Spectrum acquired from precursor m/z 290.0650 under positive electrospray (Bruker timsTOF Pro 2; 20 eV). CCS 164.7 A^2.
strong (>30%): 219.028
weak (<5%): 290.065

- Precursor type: [M+H-NH3]+
- Formula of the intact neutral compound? C15H15FN2O2S
- Which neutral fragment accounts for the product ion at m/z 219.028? C3H5NO
- RDB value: 9
- Structure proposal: Cc1cc(C(=O)N(C)CC(N)=O)sc1-c1ccc(F)cc1
